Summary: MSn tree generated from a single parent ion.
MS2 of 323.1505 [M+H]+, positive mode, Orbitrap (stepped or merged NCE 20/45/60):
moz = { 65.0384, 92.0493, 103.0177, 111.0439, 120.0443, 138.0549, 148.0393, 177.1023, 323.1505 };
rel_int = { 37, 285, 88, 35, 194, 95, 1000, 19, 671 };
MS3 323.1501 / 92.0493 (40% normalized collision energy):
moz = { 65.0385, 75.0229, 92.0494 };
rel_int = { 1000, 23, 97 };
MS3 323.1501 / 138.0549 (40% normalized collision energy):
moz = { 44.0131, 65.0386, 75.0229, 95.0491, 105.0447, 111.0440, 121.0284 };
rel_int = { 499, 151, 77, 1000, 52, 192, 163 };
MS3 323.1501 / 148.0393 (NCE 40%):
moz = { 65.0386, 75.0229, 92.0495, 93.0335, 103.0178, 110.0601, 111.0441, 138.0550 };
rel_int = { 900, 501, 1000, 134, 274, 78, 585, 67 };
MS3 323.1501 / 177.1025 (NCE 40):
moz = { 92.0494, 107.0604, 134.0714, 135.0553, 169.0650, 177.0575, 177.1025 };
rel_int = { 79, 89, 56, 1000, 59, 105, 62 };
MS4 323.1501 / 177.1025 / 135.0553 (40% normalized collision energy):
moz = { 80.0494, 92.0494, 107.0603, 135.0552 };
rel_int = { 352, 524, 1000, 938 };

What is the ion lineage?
C18H19N4O2+, minus C12H13N3O2 gives C6H6N+
C18H19N4O2+, minus C10H13N3 gives C8H6NO2+
formula: C18H18N4O2
class: Organoheterocyclic compounds > Benzimidazoles
smiles: c1c(C(N)=O)cccc1C(=O)Nc1nc2ccccc2n1CCC
name: Takinib
